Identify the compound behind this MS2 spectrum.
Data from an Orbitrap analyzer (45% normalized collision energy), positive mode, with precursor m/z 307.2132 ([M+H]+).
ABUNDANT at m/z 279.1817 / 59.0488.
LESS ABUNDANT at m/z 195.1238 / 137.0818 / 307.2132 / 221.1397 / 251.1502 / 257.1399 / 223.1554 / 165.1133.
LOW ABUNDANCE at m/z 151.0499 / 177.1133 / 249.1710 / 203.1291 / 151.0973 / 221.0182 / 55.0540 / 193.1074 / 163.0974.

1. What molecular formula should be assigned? C16H26N4O2
2. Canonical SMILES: N1(c2nnc(C3CCC3)n2CCOC)CCOC2(CCC2)C1
